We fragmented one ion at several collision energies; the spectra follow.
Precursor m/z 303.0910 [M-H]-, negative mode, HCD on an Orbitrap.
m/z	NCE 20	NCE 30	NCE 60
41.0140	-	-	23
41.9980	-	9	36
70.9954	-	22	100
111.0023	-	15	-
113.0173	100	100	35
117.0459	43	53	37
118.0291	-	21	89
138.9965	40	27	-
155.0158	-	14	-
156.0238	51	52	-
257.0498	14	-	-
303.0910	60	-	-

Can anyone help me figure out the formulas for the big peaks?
257.0498 C12H9N4OS-; 156.0238 C5H6N3OS-; 155.0158 C5H5N3OS-; 138.9965 C5H3N2OS-; 117.0459 C7H5N2-; 113.0173 C4H5N2S-; 111.0023 C4H3N2S-; 41.9980 CNO-
Top-ranked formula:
C14H16N4O2S
Annotation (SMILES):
C(=NNC(=O)c1sc(N)nc1C)c1ccccc1OCC
